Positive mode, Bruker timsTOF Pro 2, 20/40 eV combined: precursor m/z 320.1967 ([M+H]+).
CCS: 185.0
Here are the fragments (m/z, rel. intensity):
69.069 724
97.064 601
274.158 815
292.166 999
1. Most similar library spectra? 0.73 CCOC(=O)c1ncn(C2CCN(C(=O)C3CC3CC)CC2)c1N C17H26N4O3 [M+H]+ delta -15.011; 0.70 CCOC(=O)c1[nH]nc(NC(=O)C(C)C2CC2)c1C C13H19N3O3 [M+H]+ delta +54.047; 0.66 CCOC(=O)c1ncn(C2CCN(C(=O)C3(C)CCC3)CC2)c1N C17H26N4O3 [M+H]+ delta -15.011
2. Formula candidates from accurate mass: C17H25N3O3 (-0.5 ppm), C12H26ClN7O (+2.2 ppm), C10H25N9OS (-2.7 ppm), C14H26FN3O4 (-4.1 ppm), C15H24F3N3O (+7.1 ppm); 16 CHNOPSFCl formulas within 10 ppm
3. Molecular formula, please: C17H25N3O3
4. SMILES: CCOC(=O)c1cnn(C2CCN(C(=O)C3(C)CCC3)CC2)c1
